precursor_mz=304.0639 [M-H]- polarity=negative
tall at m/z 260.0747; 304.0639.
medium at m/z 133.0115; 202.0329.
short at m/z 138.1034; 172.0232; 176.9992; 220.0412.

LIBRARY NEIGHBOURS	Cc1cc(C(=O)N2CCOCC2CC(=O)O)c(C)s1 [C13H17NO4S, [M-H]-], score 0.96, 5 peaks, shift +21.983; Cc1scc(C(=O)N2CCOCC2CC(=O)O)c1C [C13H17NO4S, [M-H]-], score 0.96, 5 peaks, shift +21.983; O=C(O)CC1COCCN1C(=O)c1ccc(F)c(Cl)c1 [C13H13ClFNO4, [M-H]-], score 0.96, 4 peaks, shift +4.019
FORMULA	C15H15NO4S
SMILES	O=C(O)CC1COCCN1C(=O)c1ccc2sccc2c1
INSTRUMENT	Bruker timsTOF Pro 2
COLLISION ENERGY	stepped 20/40/60 eV
CCS	190.4
